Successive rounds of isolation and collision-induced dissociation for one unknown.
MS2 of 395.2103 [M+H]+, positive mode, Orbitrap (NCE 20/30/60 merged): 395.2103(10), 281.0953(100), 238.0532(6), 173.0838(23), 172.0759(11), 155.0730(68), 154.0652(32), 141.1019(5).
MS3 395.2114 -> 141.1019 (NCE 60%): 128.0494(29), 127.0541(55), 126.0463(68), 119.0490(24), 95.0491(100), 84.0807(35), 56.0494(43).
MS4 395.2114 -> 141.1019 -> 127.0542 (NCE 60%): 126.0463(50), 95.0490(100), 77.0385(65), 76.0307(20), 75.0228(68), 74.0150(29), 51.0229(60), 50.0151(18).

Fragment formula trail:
C19H31N4O3S+ -(C12H18N2O2S)-> C7H13N2O+
Question: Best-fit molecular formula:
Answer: C19H30N4O3S
Question: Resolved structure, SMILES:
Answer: CNC1CCCN(C(=O)c2cc(S(=O)(=O)N(C)C)ccc2N2CCCC2)C1
